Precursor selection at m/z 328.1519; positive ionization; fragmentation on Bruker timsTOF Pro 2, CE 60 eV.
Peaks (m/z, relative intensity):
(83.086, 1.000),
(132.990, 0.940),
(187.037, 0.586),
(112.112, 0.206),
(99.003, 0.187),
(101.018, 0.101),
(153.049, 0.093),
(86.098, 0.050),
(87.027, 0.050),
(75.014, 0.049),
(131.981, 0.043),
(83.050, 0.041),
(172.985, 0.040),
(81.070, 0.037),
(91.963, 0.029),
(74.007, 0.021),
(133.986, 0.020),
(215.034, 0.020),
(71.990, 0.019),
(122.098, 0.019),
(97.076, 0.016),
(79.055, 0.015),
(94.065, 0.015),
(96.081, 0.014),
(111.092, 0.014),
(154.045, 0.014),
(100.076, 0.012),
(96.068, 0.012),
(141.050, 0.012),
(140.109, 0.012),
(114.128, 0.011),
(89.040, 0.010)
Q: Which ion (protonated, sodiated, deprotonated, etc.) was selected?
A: [M+H]+
Q: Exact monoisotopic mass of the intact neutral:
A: 327.1439
Q: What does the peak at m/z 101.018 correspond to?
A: C3H5N2S+
Q: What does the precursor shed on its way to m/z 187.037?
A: C8H15NO
Q: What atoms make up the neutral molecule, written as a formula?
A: C15H25N3OS2
Q: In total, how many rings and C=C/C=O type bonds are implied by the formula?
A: 5
Q: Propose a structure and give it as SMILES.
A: Cc1nnc(SC(C(=O)N(C)C2CCCCC2)C(C)C)s1
